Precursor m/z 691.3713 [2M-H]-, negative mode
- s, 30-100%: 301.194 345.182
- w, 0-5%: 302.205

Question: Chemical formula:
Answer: C19H26N2O4
Question: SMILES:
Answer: Cc1ccc(C(NC(=O)CN2CCCCCCC2=O)C(=O)O)cc1C
Question: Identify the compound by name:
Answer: 2-(3,4-dimethylphenyl)-2-[2-(2-oxoazocan-1-yl)acetamido]acetic acid
Question: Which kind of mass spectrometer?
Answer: Bruker timsTOF Pro 2
Question: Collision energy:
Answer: 20 eV
Question: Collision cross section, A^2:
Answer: 259.9
